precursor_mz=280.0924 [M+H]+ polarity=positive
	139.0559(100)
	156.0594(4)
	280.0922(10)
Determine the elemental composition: C13H14FN3OS
Number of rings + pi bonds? 8
Resolved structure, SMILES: COc1ccc(CSc2nc(C)cc(N)n2)cc1F
Which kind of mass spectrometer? Bruker timsTOF Pro 2
Energy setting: 20 eV
CCS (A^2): 162.7
